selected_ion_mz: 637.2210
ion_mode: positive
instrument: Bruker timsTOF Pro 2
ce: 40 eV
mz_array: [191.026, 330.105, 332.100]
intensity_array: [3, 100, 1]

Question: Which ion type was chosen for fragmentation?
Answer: [2M+Na]+
Question: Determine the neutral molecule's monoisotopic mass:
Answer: 307.1155
Question: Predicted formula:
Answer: C15H18FN3OS
